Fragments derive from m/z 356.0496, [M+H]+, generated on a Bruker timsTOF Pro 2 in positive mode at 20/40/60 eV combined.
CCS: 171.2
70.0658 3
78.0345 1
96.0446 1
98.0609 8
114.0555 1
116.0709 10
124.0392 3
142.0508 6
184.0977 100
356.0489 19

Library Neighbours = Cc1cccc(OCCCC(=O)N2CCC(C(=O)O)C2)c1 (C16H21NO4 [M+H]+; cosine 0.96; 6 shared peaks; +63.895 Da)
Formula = C15H18BrNO4
Precursor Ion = C15H19BrNO4+
Fragments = 184.0977 C9H14NO3+; 142.0508 C6H8NO3+; 124.0392 C6H6NO2+; 116.0709 C5H10NO2+; 98.0609 C5H8NO+; 70.0658 C4H8N+
Groups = carboxylic acid; amide; benzene ring; pyrrolidine; aryl bromide
Smiles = O=C(O)C1CCN(C(=O)CCCOc2ccccc2Br)C1
